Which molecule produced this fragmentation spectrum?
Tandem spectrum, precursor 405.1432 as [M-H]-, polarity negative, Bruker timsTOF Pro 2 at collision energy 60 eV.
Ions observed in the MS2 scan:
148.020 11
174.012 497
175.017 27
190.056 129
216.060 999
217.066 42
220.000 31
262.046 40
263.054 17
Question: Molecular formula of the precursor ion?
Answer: C19H25N4O2S2-
Question: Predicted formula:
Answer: C19H26N4O2S2
Question: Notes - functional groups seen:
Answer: amide; aniline nitrogen; thioether; morpholine; thiophene; pyrimidine
Question: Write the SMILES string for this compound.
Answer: CC1CCc2c(sc3nc(SCC(=O)N4CC(C)OC(C)C4)nc(N)c23)C1
